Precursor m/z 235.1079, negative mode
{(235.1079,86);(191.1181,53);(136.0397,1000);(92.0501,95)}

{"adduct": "[M-H]-", "neutral_mass": "236.1161", "candidate_formulas": "C10H18F2N2S (-3.0 ppm), C12H19ClF2 (+3.6 ppm), C12H16N2O3 (-3.9 ppm); 5 CHNOPSFCl formulas within 5 ppm", "formula": "C12H16N2O3", "neutral_losses": "CO2 (carbon dioxide) to 191.1181", "smiles": "CC(C)(C)NC(=O)Nc1cccc(C(=O)O)c1", "instrument": "Orbitrap ID-X", "collision_energy": "NCE 20"}
